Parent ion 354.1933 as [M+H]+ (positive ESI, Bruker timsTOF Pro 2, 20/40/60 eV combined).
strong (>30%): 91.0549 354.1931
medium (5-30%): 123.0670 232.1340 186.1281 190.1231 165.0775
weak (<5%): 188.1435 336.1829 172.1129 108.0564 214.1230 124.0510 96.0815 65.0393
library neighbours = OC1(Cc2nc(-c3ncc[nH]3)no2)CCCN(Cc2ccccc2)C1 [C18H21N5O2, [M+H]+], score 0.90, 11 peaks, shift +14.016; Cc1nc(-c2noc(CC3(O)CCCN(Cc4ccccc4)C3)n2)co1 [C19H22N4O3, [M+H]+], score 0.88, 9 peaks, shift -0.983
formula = C19H23N5O2
diagnostic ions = 91.0549 = benzyl/tropylium
smiles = Cn1ccnc1-c1noc(CC2(O)CCCN(Cc3ccccc3)C2)n1
